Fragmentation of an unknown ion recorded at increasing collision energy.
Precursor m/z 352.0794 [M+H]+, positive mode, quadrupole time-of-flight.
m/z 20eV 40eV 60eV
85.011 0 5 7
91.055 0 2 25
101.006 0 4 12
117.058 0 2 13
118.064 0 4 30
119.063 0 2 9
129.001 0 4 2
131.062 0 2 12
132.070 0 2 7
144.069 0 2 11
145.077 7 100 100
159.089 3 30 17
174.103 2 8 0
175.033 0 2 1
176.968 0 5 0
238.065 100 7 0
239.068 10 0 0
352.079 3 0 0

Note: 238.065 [C10H12N3O2S+] is the top peak at low CE, replaced by 145.077 [C9H9N2+] once the energy is high.
Annotated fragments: 238.065 C10H12N3O2S+; 145.077 C9H9N2+; 144.069 C9H8N2+; 101.006 C4H5OS+
Candidate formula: C15H17N3O3S2
Structure, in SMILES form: COc1ccsc1S(=O)(=O)NCCc1nn(C)c2ccccc12
